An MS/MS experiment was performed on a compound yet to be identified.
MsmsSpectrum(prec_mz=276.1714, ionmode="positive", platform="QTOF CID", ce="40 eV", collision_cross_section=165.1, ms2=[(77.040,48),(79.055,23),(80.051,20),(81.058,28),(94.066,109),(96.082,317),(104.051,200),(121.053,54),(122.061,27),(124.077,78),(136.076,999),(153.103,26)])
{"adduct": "[M+H]+", "neutral_mass": "275.1634", "precursor_ion": "C15H22N3O2+", "fragments": "136.076 C8H10NO+, 104.051 C7H6N+, 96.082 C6H10N+", "formula": "C15H21N3O2", "rdbe": "7", "groups": "amide, methoxy, secondary amine, pyridine, pyrrolidine", "smiles": "COc1cc(CCNC(=O)C23CCC2CNC3)ccn1", "name": "rac-(1R,5R)-N-[2-(2-methoxypyridin-4-yl)ethyl]-3-azabicyclo[3.2.0]heptane-1-carboxamide"}
